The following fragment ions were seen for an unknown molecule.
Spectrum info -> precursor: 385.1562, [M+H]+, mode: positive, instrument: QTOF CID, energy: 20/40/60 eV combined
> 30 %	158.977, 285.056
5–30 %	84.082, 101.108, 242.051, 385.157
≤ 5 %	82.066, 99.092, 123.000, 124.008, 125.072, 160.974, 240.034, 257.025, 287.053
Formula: C18H26Cl2N4O
Smiles: C1CCN(C(=O)NC2CCN(Cc3cc(Cl)cc(Cl)c3)CC2)CC1N
